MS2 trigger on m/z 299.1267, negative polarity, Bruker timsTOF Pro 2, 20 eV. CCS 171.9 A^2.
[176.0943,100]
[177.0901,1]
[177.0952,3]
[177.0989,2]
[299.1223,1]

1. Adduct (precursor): [M-H]-
2. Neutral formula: C14H16N6O2
3. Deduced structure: Cc1nc2nc(N)nn2c(C)c1CC(=O)NCc1ccco1
